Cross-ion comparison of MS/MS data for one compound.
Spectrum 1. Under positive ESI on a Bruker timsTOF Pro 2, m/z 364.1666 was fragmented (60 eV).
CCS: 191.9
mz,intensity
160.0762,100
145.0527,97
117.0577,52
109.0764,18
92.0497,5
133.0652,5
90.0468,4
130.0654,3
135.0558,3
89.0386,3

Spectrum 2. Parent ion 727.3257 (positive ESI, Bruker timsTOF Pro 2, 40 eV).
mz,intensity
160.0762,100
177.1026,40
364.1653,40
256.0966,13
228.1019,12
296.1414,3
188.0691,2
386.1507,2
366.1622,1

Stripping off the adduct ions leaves 363.1593 from 364.1666 as [M+H]+; 363.1592 from 727.3257 as [2M+H]+.
What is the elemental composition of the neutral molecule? C21H21N3O3. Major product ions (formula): from the [M+H]+ precursor, 160.0762 C10H10NO+; 145.0527 C9H7NO+; 117.0577 C8H7N+; 109.0764 C6H9N2+; 92.0497 C6H6N+. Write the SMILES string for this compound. COc1ccc2[nH]cc(CC(=O)Nc3cccc(NC(=O)C4CC4)c3)c2c1.
